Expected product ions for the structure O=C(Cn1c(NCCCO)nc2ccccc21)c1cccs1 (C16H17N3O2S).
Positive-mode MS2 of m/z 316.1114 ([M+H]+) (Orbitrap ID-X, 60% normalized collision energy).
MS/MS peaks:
mz,intensity
97.0102,55
110.9894,24
119.0599,44
133.0630,26
146.0708,100
147.0548,25
147.0786,68
158.0708,32
173.0943,22
174.1023,81
186.1025,37
224.0817,27
